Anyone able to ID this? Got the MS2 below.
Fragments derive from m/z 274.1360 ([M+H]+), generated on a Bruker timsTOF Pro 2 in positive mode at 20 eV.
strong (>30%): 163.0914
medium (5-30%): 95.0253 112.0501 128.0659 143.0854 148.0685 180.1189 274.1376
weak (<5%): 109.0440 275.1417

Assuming [M+H]+, what neutral mass results? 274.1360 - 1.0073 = 273.1287 Da.
Against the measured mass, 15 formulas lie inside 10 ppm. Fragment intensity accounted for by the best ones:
C12H17F2N3O2 -0.6 ppm, 89%
C15H16FN3O +3.6 ppm, 93%
C12H20FN3OS -8.7 ppm, 94%
Tied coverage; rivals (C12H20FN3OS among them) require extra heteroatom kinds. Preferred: C15H16FN3O, +3.6 ppm, RDBE 9.
Taking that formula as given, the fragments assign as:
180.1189 C11H15FN+, loss of C4H2N2O
163.0914 C11H12F+, loss of C4H5N3O
148.0685 C10H9F+, loss of C5H8N3O
143.0854 C11H11+, loss of C4H6FN3O
112.0501 C4H6N3O+, loss of C11H11F
109.0440 C7H6F+, loss of C8H11N3O; fluorobenzyl
95.0253 C4H3N2O+, loss of C11H14FN
Structure: Cc1cc(C(NC(=O)c2cn[nH]c2)C2CC2)ccc1F (C15H16FN3O).
